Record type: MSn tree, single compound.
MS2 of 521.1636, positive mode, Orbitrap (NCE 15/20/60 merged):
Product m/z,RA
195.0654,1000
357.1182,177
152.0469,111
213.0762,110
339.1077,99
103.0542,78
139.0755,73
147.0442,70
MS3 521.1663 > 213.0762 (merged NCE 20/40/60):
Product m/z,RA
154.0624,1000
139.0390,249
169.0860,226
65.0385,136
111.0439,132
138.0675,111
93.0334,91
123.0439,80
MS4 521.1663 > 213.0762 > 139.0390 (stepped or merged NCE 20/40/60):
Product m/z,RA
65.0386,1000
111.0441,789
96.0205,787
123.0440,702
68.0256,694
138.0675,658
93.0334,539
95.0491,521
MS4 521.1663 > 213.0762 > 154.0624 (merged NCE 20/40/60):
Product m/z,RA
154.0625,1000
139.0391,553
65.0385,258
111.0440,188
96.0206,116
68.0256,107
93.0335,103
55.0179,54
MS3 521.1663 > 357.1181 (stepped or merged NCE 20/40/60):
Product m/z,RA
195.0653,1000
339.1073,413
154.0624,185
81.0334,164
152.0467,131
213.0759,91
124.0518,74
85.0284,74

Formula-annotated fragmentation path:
C25H29O12+ -(C15H16O7)-> C10H13O5+ -(C2H3O2)-> C8H10O3+
C25H29O12+ -(C9H8O3)-> C16H21O9+
1. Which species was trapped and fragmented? [M+H]+
2. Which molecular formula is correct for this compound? C25H28O12
3. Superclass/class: Phenylpropanoids and polyketides > Tannins > Hydrolyzable tannins
4. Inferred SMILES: COc1cc(C(=O)OCC2OC(Oc3ccccc3C=CC(=O)O)C(O)C(O)C2O)cc(OC)c1OC
